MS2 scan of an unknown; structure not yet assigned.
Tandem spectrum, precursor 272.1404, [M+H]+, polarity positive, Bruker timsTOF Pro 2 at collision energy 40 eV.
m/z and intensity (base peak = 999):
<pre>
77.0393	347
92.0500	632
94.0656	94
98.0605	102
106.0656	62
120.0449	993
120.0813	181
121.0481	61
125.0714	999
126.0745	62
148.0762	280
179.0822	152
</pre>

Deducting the [M+H]+ adduct from the precursor gives 272.1404 - 1.0073 = 271.1331 Da.
10 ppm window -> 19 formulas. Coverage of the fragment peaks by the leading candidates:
C12H18FN3O3 -0.4 ppm, 88%
C15H17N3O2 +3.9 ppm, 88%
C12H21N3O2S -8.6 ppm, 88%
Tied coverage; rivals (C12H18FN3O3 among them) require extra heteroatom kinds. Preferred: C15H17N3O2, +3.9 ppm, RDBE 9.
Main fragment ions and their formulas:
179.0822 C9H11N2O2+, loss of C6H7N
148.0762 C9H10NO+, loss of C6H8N2O
125.0714 C6H9N2O+, loss of C9H9NO
120.0813 C8H10N+, loss of C7H8N2O2
120.0449 C7H6NO+, loss of C8H12N2O
92.0500 C6H6N+, loss of C9H12N2O2
77.0393 C6H5+, loss of C9H13N3O2; phenyl
Substructures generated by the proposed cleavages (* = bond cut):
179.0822 *C(=O)CCn1cnc(C)c(C)c1=O
148.0762 *CCC(=O)Nc1ccccc1
125.0714 *n1cnc(C)c(C)c1=O
120.0449 *C(=O)Nc1ccccc1
Formula C15H17N3O2 - structure Cc1ncn(CCC(=O)Nc2ccccc2)c(=O)c1C.
